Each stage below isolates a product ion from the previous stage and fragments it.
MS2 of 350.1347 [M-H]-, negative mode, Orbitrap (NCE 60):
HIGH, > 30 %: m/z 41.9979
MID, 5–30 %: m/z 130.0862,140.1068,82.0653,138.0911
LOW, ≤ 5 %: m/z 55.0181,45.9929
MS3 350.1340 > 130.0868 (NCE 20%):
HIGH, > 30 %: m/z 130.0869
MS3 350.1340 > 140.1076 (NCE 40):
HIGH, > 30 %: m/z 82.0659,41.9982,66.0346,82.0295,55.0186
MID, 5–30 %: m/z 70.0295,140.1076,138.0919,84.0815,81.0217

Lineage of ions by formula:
C16H20N3O6- -(C10H8N2O4)-> C6H12NO2-
C16H20N3O6- -(C8H6N2O5)-> C8H14NO-
Molecular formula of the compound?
C16H21N3O6
Q: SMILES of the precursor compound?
CC(C)CC(NC(=O)CCNC(=O)c1ccc([N+](=O)[O-])cc1)C(=O)O
